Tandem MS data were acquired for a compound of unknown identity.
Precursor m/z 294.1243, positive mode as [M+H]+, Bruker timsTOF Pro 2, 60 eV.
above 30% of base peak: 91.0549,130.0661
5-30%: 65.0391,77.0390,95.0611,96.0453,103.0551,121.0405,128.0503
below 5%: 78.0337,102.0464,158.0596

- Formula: C17H15N3O2
- Putative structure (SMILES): Cc1ccccc1-c1noc(C)c1C(=O)Nc1ccncc1
